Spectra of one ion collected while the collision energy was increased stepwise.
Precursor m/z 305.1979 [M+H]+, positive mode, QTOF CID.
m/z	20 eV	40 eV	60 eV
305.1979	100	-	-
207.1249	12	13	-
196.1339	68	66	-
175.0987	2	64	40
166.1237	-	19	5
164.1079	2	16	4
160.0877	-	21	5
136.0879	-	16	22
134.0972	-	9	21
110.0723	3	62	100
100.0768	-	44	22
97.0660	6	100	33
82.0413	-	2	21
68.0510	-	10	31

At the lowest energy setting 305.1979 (C16H25N4O2+) is the base peak; at the highest, 110.0723 (C5H8N3+) is.
fragments: 207.1249 C10H15N4O+; 196.1339 C11H18NO2+; 175.0987 C9H11N4+; 166.1237 C10H16NO+; 164.1079 C10H14NO+; 160.0877 C9H10N3+; 136.0879 C7H10N3+; 134.0972 C9H12N+
formula: C16H24N4O2
smiles: COC1CC(c2nc(C3CC3)n[nH]2)N(CC2=CCCOC2)C1
